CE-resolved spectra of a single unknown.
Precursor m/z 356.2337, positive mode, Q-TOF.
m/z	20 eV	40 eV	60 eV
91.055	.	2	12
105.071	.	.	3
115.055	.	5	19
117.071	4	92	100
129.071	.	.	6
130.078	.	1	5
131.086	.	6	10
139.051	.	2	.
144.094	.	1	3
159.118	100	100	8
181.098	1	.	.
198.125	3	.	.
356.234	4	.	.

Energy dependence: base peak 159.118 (C12H15+) at low CE -> 117.071 (C9H9+) at high CE.
Which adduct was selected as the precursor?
[M+H]+
Annotate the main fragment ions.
159.118 C12H15+, 131.086 C10H11+, 117.071 C9H9+, 115.055 C9H7+, 91.055 C7H7+
Elemental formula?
C21H29N3O2
Inferred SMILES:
CC(C)c1noc(CCCC(=O)NC2c3ccccc3CCC2(C)C)n1
